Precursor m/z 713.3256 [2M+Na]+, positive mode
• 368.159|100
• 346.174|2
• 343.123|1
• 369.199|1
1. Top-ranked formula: C18H23N3O4
2. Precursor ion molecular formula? C36H46N6NaO8+
3. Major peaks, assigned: 368.159 C18H23N3NaO4+
4. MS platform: Bruker timsTOF Pro 2
5. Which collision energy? 20/40/60 eV combined
6. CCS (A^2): 268.4
